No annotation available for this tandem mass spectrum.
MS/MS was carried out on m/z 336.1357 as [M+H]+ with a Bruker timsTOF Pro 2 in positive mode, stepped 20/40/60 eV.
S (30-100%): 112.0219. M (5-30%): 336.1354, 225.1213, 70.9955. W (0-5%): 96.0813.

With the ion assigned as [M+H]+, the free molecule has mass 336.1357 - 1.0073 = 335.1284.
Against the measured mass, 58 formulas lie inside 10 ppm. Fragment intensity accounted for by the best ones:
C14H20F3N3OS +1.5 ppm, 100%
C12H17N9OS +2.2 ppm, 100%
C13H19F2N3O5 -2.5 ppm, 100%
C11H18F5N3O3 +4.7 ppm, 100%
C14H20F3N3OS and C12H17N9OS explain the fragments about equally well. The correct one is C14H20F3N3OS (+1.5 ppm, RDBE 5).
What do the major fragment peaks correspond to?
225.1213 C9H16F3N2O+, loss of C5H5NS
112.0219 C5H6NS+, loss of C9H15F3N2O
Correct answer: Cc1ncc(CN2CCC(NC(=O)CC(F)(F)F)C(C)C2)s1 with formula C14H20F3N3OS
